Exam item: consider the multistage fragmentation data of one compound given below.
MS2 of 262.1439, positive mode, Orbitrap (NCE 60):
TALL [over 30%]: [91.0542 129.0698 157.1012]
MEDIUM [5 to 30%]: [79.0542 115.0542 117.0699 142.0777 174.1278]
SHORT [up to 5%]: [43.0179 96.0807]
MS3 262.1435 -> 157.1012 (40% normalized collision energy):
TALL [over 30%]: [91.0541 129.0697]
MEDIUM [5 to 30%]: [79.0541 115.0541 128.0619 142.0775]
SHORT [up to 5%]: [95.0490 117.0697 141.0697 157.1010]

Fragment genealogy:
C15H20NO3+ -(C3H7NO3)-> C12H13+
1. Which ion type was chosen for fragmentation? [M+H]+
2. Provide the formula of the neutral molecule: C15H19NO3
3. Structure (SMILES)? CC(=O)NC1(C(=O)O)CCC(c2ccccc2)CC1
